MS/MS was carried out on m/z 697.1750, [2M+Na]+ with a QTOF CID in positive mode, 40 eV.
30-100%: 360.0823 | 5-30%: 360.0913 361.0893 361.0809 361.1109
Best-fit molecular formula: C15H19N3O2S2.
